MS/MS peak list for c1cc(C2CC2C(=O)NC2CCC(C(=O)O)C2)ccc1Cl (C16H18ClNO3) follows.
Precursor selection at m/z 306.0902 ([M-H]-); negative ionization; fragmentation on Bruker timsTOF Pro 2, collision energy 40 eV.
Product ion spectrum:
mz | 82.066 | 110.060 | 111.045 | 125.017 | 128.071 | 151.032 | 164.003 | 177.011 | 194.038 | 195.021 | 262.103 | 306.091
int | 2 | 5 | 26 | 5 | 100 | 30 | 4 | 9 | 23 | 3 | 2 | 81
label | C5H8N- | C6H8NO- | C6H7O2- | C7H6Cl- | C6H10NO2- | C9H8Cl- | C9H5ClO- | C10H6ClO- | C10H9ClNO- | - | - | C16H17ClNO3-
